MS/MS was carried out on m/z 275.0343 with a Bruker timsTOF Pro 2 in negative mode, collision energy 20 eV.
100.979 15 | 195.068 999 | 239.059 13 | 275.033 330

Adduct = [M-H]-
Candidate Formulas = C12H9ClN4O2 (+0.6 ppm), C15H10F2OS (-1.7 ppm), C10H13O7P (+6.1 ppm), C7H9FN6O3S (-9.1 ppm), C10H8ClF3N4 (+9.5 ppm); 55 CHNOPSFCl formulas within 10 ppm
Formula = C12H9ClN4O2
Smiles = Cn1[nH]cc2c(=NC(=O)c3ccoc3Cl)ccnc1-2
